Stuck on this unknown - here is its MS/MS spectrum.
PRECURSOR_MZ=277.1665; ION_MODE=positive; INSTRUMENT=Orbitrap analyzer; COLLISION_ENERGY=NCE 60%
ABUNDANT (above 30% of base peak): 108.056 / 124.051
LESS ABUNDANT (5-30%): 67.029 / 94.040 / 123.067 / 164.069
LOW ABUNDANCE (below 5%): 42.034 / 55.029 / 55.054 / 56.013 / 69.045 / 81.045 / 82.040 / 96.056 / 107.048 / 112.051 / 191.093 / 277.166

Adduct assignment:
[M+H]+
Which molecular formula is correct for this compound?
C14H20N4O2
Substructures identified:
imidazole
Candidate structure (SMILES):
C(c1nc(-c2cncn2C)no1)C1CCOC(CC)C1
